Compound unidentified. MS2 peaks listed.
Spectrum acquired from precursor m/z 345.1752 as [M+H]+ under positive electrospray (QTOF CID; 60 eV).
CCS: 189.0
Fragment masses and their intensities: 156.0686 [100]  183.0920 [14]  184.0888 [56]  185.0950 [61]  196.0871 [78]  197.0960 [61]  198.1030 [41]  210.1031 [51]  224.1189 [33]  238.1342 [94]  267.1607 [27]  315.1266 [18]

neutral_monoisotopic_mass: 344.1671
m/z 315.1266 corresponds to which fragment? C16H19N4OS+
Proposed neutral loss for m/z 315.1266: C2H6
Empirical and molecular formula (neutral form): C18H24N4OS
Moieties: aniline nitrogen; benzene ring; piperidine; pyrimidine
Molecular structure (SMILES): CS(C)(=O)=NCC1CCN(c2ccnc(-c3ccccc3)n2)CC1
What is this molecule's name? dimethyl({[1-(2-phenylpyrimidin-4-yl)piperidin-4-yl]methyl}imino)-lambda6-sulfanone
